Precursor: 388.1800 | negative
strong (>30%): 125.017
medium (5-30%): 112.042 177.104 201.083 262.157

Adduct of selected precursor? [M-H]-
Identify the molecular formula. C21H28ClN3O2
Which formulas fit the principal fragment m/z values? 177.104 C10H13N2O-, 125.017 C7H6Cl-
Determine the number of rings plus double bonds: 9
Output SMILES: CCc1nn(C)c(CC)c1CC(=O)NC1(Cc2ccc(Cl)cc2)CCOC1
Which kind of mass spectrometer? Bruker timsTOF Pro 2
CE: 40 eV
Collision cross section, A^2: 189.9
